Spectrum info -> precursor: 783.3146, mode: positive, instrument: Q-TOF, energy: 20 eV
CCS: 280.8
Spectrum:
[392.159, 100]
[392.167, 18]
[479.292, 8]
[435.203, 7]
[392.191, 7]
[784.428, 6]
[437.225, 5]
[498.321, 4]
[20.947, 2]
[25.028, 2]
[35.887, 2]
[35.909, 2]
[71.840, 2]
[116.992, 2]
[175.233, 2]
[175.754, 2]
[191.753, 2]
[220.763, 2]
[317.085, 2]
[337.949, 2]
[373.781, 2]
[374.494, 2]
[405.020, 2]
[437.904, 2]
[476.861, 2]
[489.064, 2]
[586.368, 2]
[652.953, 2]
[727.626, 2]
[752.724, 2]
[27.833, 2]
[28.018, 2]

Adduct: [2M+H]+
Formula: C22H21N3O4
Precursor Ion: C44H43N6O8+
Fragments: 392.159 C22H22N3O4+
Smiles: c1ccccc1C1(C)CN(C(=O)c2cc(C(=O)O)nn2-c2ccccc2)CCO1
Name: 5-(2-methyl-2-phenylmorpholine-4-carbonyl)-1-phenyl-1H-pyrazole-3-carboxylic acid
